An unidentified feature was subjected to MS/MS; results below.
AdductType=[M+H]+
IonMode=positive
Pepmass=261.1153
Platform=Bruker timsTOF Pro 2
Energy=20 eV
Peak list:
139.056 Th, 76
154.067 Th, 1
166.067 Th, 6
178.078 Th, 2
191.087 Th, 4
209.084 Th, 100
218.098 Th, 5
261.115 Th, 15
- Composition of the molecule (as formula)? C13H13FN4O
- Suggested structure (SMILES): CC#CCn1nnnc1Cc1ccc(OC)c(F)c1
